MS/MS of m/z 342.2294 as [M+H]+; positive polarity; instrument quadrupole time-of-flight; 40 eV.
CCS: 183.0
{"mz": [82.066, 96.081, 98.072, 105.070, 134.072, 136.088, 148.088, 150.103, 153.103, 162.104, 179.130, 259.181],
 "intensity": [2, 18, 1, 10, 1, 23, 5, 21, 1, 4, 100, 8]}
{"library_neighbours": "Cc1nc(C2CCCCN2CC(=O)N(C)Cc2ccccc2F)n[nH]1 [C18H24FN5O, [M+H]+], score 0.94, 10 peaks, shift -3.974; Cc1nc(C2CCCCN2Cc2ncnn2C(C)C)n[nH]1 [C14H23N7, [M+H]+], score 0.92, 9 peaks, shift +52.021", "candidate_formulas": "C19H27N5O (+1.7 ppm), C16H28FN5O2 (-1.7 ppm), C16H31N5OS (-8.2 ppm); 18 CHNOPSFCl formulas within 10 ppm", "formula": "C19H27N5O", "smiles": "Cc1nc(C2CCCCN2CC(=O)N(C)Cc2ccccc2C)n[nH]1"}
